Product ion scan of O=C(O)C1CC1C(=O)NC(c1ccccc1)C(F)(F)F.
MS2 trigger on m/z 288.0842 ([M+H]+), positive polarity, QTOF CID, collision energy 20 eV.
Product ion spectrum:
intense [above 30% of base peak]: 113.024, 159.042
moderate [5-30%]: 176.069, 270.074
faint [below 5%]: 109.045
Ion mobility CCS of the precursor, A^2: 162.0
